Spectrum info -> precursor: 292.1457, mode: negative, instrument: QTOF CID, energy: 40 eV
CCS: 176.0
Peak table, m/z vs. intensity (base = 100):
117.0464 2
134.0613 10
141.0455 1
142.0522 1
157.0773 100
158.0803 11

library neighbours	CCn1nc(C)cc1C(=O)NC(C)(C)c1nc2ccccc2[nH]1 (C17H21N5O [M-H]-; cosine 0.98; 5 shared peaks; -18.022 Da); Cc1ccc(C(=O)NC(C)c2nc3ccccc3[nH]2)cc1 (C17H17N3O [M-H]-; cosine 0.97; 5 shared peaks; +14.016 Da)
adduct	[M-H]-
candidate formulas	C18H19N3O (+0.6 ppm), C17H24ClNO (-5.7 ppm), C12H21F2N3O3 (-7.2 ppm); 16 CHNOPSFCl formulas within 10 ppm
formula	C18H19N3O
smiles	Cc1ccccc1C(=O)NC(C)(C)c1nc2ccccc2[nH]1
